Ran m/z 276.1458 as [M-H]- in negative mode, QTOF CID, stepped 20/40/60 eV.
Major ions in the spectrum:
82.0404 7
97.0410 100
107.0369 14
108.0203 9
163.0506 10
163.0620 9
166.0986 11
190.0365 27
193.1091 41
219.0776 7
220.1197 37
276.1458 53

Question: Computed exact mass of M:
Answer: 277.1539
Question: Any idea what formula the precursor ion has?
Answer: C13H18N5O2-
Question: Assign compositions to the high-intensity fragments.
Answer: 220.1197 C10H14N5O-, 219.0776 C9H9N5O2-, 190.0365 C7H4N5O2-, 166.0986 C8H12N3O-, 163.0620 C7H7N4O-, 108.0203 C4H2N3O-, 97.0410 C4H5N2O-, 82.0404 C3H4N3-
Question: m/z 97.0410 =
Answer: C4H5N2O-
Question: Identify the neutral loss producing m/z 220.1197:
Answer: C3H4O
Question: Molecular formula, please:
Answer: C13H19N5O2
Question: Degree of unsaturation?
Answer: 7
Question: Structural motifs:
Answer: amide; pyrazole
Question: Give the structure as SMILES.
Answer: C(=O)(Nc1cnn(Cc2noc(CC)n2)c1)C(C)(C)C
